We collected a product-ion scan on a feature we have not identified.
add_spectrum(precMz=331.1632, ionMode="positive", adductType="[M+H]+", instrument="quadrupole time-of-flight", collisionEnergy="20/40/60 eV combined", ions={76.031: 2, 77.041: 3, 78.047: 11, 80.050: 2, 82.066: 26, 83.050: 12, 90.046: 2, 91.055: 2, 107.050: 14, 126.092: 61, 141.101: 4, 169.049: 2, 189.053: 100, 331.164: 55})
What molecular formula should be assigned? C16H21F3N2O2
Give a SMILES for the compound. O=C(CC1CCNCC1)NCc1ccc(OCC(F)(F)F)cc1
